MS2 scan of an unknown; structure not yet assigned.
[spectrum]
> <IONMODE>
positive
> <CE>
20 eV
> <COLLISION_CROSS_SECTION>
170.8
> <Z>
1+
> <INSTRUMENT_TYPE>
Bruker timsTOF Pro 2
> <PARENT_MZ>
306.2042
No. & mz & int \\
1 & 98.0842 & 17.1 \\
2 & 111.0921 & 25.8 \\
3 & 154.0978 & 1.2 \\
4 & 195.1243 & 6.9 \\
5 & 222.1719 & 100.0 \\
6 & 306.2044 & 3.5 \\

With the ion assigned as [M+H]+, the free molecule has mass 306.2042 - 1.0073 = 305.1969.
Taking C14H23N7O from the 13 candidates at 10 ppm (+1.7 ppm error, RDBE 7).
Going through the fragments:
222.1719 C11H20N5+, loss of C3H4N2O
195.1243 C9H15N4O+, loss of C5H9N3
111.0921 C6H11N2+, loss of C8H13N5O
98.0842 C5H10N2+, loss of C9H14N5O
Cleavage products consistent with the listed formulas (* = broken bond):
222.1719 *C1CN(Cc2ncnn2C(C)C)CCN1C
195.1243 *CN1CCN(C)C(c2nc(C)no2)C1
111.0921 *CN1CCN(C)C(*)C1
98.0842 *C1CN(*)CCN1C
Everything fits Cc1noc(C2CN(Cc3ncnn3C(C)C)CCN2C)n1, a C14H23N7O molecule.
Note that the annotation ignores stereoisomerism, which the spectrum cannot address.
